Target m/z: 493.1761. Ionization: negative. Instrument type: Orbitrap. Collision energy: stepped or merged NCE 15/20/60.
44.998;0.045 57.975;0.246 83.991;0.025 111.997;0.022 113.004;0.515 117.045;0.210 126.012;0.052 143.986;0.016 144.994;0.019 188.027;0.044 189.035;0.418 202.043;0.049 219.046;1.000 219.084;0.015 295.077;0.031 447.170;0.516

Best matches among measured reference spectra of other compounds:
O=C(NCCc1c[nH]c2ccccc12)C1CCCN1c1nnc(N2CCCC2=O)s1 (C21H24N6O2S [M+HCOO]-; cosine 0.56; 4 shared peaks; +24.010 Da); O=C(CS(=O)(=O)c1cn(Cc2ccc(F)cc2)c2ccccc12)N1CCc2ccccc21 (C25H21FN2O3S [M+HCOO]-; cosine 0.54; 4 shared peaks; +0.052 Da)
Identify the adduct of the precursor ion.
[M+HCOO]-
Monoisotopic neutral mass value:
448.1794
So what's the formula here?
C22H24N8OS
Determine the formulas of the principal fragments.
447.170 C22H23N8OS-, 202.043 C10H8N3S-, 188.027 C9H6N3S-, 126.012 C4H4N3S-
In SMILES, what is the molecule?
n1c(CSc2nnc(CCc3ccccc3O)n2-c2ccccc2)nc(N)nc1N(C)C
